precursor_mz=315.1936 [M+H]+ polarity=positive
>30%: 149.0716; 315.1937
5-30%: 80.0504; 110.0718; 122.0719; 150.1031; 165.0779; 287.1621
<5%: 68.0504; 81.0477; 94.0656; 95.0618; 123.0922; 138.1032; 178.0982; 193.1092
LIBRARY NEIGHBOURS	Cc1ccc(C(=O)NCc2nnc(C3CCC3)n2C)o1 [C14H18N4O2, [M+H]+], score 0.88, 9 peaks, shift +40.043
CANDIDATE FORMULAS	C16H22N6O (+2.6 ppm), C12H27FN2O6 (+3.2 ppm), C16H30N2S2 (+4.1 ppm), C11H28FN4O3P (-6.3 ppm), C13H26N6OS (-8.1 ppm); 23 CHNOPSFCl formulas within 10 ppm
FORMULA	C16H22N6O
SMILES	C1CCC1c1nnc(CNC(=O)c2cc(C3CC3)nn2C)n1C
INSTRUMENT	Bruker timsTOF Pro 2
COLLISION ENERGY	stepped 20/40/60 eV
CCS	186.3
